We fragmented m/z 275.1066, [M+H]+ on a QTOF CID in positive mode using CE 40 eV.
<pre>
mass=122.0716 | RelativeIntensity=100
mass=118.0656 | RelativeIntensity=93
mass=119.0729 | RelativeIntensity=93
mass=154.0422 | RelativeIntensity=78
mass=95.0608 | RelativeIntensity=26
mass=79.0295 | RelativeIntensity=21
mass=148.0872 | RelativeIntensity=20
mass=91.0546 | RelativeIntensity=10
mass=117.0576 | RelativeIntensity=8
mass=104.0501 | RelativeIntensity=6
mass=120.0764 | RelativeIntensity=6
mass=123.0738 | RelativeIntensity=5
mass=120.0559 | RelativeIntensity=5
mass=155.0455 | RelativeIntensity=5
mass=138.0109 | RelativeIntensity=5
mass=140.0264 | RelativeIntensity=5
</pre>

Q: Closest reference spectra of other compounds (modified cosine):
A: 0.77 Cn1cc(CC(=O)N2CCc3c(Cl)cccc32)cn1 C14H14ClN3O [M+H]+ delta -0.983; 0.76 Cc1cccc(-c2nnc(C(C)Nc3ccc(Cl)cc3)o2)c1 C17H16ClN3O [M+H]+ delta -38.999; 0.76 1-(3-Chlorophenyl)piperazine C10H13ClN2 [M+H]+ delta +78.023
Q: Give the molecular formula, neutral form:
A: C14H15ClN4
Q: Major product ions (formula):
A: 154.0422 C8H9ClN+, 122.0716 C6H8N3+, 119.0729 C8H9N+, 118.0656 C8H8N+, 79.0295 C4H3N2+
Q: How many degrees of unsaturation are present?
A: 9
Q: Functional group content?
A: aniline nitrogen; benzene ring; piperazine; aryl chloride
Q: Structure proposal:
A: Clc1cccc(N2CCN(c3cnccn3)CC2)c1
